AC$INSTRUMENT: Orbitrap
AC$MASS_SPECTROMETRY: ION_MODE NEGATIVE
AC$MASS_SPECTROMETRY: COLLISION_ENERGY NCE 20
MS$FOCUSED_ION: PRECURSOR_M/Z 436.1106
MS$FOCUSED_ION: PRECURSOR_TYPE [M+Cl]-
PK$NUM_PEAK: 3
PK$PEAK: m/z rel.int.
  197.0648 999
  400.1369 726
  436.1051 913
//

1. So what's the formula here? C20H23N3O4S
2. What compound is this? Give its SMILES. CC(C)S(=O)(=O)c1ccc(CC(=O)NCc2ccc(-c3ccnn3C)o2)cc1
